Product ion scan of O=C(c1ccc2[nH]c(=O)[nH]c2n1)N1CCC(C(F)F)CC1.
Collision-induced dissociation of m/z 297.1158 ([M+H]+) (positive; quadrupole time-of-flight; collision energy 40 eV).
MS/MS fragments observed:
big peaks: 134.0355
mid-size peaks: 162.0304 [C7H4N3O2+]
small peaks: 79.0292, 106.0401 [C5H4N3+], 107.0243, 136.0939 [C6H12F2N+], 152.0460
